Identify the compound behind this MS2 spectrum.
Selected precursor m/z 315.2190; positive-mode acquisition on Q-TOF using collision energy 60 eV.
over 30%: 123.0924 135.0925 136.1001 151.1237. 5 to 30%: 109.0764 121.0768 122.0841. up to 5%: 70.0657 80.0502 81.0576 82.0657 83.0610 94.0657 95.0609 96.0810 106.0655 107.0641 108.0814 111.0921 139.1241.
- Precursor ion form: [M+H]+
- How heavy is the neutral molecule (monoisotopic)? 314.2107
- Determine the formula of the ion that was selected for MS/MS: C18H27N4O+
- Fragmentation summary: 151.1237 C9H15N2+, 136.1001 C8H12N2+, 135.0925 C8H11N2+, 123.0924 C7H11N2+, 121.0768 C7H9N2+
- Which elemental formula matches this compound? C18H26N4O
- Index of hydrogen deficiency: 8
- Structural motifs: amide, aniline nitrogen, benzene ring, pyrazole
- Which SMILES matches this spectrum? CCc1nn(C)c(CC)c1CNc1cccc(C(=O)N(C)C)c1
